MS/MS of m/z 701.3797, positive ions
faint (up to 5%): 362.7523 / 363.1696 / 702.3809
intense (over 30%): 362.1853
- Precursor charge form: [2M+Na]+
- neutral_monoisotopic_mass: 339.1947
- Empirical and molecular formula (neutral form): C20H25N3O2
- Which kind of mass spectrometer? Bruker timsTOF Pro 2
- Energy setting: 20 eV
- Collision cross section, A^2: 267.9
